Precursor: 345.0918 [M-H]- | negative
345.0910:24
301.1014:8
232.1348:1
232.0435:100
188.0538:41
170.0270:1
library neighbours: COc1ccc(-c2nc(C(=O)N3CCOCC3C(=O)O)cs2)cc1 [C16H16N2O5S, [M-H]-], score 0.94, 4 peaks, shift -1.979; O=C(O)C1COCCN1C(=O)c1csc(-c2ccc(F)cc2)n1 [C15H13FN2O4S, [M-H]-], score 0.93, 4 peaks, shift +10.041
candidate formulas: C17H24ClFS2 (-0.4 ppm), C17H18N2O4S (+1.0 ppm), C20H17F3S (-3.6 ppm), C17H19ClN4S (-8.1 ppm); 93 CHNOPSFCl formulas within 10 ppm
formula: C17H18N2O4S
rdbe: 10
smiles: O=C(O)C1COCCN1C(=O)c1csc(CCc2ccccc2)n1
instrument: Bruker timsTOF Pro 2
collision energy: 20 eV
ccs: 182.9
